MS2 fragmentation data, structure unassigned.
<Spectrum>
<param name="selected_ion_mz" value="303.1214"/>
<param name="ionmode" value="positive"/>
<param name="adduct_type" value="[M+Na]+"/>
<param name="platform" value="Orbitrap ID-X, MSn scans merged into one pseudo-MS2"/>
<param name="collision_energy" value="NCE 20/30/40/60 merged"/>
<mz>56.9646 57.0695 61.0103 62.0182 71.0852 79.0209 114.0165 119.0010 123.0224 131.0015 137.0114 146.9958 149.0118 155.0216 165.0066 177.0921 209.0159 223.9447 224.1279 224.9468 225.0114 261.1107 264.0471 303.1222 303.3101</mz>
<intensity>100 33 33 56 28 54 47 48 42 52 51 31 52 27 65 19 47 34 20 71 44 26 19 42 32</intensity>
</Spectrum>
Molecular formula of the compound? C15H20O5
What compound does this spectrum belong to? Artemisitene
Inferred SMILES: C=C1C(=O)OC2OC3(C)CCC4C(C)CCC1C24OO3
Source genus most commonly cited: Artemisia
